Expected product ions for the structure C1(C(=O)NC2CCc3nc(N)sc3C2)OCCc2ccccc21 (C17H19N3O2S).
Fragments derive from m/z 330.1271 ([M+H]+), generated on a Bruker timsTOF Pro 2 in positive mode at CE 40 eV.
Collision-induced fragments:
moz = [133.066, 153.049, 111.027, 105.071, 126.038, 151.033, 94.066, 115.055, 152.041, 91.055, 77.040, 103.055, 79.055]
abundance = [100, 72, 20, 12, 7, 7, 7, 5, 4, 3, 3, 2, 2]
label = ["C9H9O+", "C7H9N2S+", "", "C8H9+", "C6H8NS+", "C7H7N2S+", "C6H8N+", "C9H7+", "C7H8N2S+", "C7H7+", "C6H5+", "C8H7+", "C6H7+"]
Collision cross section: 182.2
